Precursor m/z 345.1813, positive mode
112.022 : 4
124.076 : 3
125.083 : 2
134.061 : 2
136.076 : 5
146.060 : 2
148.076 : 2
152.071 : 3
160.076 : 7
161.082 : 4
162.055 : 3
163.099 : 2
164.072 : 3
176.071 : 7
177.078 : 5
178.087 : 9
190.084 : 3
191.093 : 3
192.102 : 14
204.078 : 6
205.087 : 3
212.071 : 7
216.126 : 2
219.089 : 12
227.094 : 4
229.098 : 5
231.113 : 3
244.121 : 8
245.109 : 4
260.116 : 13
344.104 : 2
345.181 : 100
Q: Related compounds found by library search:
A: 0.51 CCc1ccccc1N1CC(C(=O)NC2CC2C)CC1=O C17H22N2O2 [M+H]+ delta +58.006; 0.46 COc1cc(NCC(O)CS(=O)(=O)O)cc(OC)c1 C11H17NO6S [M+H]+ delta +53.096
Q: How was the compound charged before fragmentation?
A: [M+H]+
Q: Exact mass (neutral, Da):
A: 344.1736
Q: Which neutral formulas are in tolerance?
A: C19H24N2O4 (+1.2 ppm), C20H25FN2S (+5.2 ppm), C13H26F2N2O6 (-5.4 ppm), C16H28N2O4S (-8.6 ppm); 51 CHNOPSFCl formulas within 10 ppm
Q: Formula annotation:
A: C19H24N2O4
Q: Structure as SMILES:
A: COc1cc2c(c(OC)c1)N(C(=O)c1oc(C(C)C)nc1C)CCC2
Q: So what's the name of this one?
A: 6,8-dimethoxy-1-[4-methyl-2-(propan-2-yl)-1,3-oxazole-5-carbonyl]-1,2,3,4-tetrahydroquinoline
Q: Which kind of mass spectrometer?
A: Bruker timsTOF Pro 2
Q: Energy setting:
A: 20/40/60 eV combined
Q: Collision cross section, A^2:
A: 180.0
